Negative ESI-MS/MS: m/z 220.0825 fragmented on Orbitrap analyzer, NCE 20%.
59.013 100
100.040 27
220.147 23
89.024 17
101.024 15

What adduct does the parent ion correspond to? [M-H]-
Neutral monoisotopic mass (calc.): 221.0899
Possible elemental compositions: C8H15NO6 (-0.7 ppm), C7H10F3N5 (+4.3 ppm), C9H19NOS2 (-4.7 ppm)
Suggest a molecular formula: C8H15NO6
Assigned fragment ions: 101.024 C4H5O3-; 100.040 C4H6NO2-; 89.024 C3H5O3-; 59.013 C2H3O2-
What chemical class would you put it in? Carbohydrates and carbohydrate conjugates
Classification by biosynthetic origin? Carbohydrates / Aminosugars and aminoglycosides
Structure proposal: CC(=O)NC1C(O)OC(CO)C(O)C1O
Organisms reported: Homo sapiens, Escherichia coli and 1 more
